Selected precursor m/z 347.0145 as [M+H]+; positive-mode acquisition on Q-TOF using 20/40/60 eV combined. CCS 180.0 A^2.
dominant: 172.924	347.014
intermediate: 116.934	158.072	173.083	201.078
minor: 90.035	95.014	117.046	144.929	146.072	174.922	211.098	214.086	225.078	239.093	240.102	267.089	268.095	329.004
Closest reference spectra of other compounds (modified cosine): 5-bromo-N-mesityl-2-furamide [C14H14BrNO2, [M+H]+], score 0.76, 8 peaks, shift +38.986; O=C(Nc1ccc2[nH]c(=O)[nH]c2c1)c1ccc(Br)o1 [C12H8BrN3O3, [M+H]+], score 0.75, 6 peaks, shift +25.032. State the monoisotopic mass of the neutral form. 346.0065. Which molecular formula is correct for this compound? C14H11BrN4O2. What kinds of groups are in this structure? amide; benzene ring; furan; aryl bromide. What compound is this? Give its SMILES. Cn1cnc(-c2cccc(NC(=O)c3ccc(Br)o3)c2)n1.
